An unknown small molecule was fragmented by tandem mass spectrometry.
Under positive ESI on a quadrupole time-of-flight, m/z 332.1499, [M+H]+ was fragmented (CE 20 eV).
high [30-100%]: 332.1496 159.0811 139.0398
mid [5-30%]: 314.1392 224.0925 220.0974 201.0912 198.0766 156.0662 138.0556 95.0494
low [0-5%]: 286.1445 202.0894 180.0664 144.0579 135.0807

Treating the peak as [M+H]+ leaves a neutral of 332.1499 - 1.0073 = 331.1426 Da.
The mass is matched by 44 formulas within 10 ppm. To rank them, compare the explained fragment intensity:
C11H21N7O3S -0.1 ppm, 100%
C18H21NO5 +2.0 ppm, 98%
C12H22N5O4P +5.1 ppm, 98%
Coverage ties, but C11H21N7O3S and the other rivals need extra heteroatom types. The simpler C18H21NO5 is right (+2.0 ppm; RDBE 9).
Consistent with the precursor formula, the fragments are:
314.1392 C18H20NO4+, loss of water (H2O)
224.0925 C11H14NO4+, loss of C7H8O
220.0974 C12H14NO3+, loss of C6H8O2
198.0766 C9H12NO4+, loss of C9H10O
159.0811 C11H11O+, loss of C7H11NO4
156.0662 C7H10NO3+, loss of C11H12O2
139.0398 C7H7O3+, loss of C11H15NO2
Structure: COc1cccc(C2CC(O)CN2C(=O)c2oc(CO)cc2C)c1 (C18H21NO5).
